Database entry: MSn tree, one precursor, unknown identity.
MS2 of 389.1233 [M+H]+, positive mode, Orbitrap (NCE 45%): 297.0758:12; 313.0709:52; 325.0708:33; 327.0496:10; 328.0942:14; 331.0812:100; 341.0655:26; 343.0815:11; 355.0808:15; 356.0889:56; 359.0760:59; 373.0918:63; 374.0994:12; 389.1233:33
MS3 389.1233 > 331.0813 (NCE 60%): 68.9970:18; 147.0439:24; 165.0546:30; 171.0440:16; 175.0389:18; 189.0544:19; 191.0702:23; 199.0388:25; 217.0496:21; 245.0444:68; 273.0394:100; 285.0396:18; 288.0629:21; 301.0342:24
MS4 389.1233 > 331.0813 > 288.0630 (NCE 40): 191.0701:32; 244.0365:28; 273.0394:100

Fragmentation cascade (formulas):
C20H21O8+ -(C3H6O)-> C17H15O7+ -(C2H3O)-> C15H12O6+
Molecular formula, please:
C20H20O8
Which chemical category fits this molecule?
Flavonoids
Common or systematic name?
Artemetin
Annotation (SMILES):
c1cc(-c2oc3cc(OC)c(OC)c(O)c3c(=O)c2OC)cc(OC)c1OC
What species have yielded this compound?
Artemisia annua, Achillea collina and 56 more
